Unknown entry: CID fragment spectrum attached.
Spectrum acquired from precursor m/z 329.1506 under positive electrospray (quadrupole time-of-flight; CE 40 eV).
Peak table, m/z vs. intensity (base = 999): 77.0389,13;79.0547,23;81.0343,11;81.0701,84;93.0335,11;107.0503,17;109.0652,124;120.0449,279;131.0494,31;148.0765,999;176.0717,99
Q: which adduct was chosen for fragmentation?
[M+H]+
Which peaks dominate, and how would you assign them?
176.0717 C10H10NO2+, 148.0765 C9H10NO+, 131.0494 C9H7O+, 120.0449 C7H6NO+, 109.0652 C7H9O+, 81.0701 C6H9+
Give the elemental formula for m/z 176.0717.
C10H10NO2+
Loss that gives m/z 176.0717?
C8H11NO2
Determine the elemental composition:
C18H20N2O4
Structural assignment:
CC(Cc1ccco1)NC(=O)CN1C(=O)C(C)Oc2ccccc21
Identity:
N-[1-(furan-2-yl)propan-2-yl]-2-(2-methyl-3-oxo-3,4-dihydro-2H-1,4-benzoxazin-4-yl)acetamide
